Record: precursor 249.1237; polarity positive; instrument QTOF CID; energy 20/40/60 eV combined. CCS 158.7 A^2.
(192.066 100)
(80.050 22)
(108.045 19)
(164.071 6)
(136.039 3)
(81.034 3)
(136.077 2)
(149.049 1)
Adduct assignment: [M+H]+. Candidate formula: C13H16N2O3. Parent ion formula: C13H17N2O3+. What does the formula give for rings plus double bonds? 7. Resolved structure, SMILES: CCC(=O)Nc1ccc(O)c(C(=O)NC2CC2)c1.
